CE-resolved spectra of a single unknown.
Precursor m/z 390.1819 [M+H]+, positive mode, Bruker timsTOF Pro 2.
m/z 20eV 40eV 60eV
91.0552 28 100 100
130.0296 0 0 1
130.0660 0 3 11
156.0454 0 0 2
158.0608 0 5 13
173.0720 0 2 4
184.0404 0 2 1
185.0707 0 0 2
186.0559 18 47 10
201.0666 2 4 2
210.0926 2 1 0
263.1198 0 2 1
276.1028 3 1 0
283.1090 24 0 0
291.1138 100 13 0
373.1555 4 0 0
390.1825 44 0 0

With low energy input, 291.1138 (C18H15N2O2+) is the prominent product ion; with high energy input, 91.0552 (C7H7+) is.
{"fragments": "291.1138 C18H15N2O2+, 283.1090 C16H15N2O3+, 186.0559 C11H8NO2+, 158.0608 C10H8NO+, 130.0660 C9H8N+, 91.0552 C7H7+", "formula": "C23H23N3O3", "smiles": "O=C1c2ccccc2N2C(=O)CCC2(C(=O)NCC2CC2)N1Cc1ccccc1"}
